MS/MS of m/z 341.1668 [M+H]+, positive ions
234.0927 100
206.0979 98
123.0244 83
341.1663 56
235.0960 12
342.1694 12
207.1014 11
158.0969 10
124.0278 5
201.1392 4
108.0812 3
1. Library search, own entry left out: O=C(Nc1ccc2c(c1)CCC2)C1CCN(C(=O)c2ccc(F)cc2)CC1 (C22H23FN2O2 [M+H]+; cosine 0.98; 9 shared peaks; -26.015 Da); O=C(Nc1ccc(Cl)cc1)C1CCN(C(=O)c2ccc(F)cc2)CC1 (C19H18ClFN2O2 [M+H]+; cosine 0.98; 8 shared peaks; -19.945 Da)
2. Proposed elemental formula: C20H21FN2O2
3. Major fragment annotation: 234.0927 C13H13FNO2+, 206.0979 C12H13FNO+, 158.0969 C11H12N+, 123.0244 C7H4FO+, 108.0812 C7H10N+
4. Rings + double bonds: 11
5. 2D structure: Cc1cccc(NC(=O)C2CCN(C(=O)c3ccc(F)cc3)CC2)c1
6. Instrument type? Bruker timsTOF Pro 2
7. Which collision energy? 20 eV
8. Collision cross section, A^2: 185.5
